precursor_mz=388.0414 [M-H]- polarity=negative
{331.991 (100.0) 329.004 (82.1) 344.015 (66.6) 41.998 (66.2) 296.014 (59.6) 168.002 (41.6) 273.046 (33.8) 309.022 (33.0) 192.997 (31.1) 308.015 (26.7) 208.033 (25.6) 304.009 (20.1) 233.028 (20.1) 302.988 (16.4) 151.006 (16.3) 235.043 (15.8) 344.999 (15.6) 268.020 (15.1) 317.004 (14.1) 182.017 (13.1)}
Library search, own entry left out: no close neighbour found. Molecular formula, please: C19H14Cl2FN3O. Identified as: Cipargamin. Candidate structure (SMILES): CC1Cc2c([nH]c3cc(Cl)c(F)cc23)C2(N1)C(=O)Nc1ccc(Cl)cc12. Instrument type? Orbitrap ID-X. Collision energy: 60% (normalized).
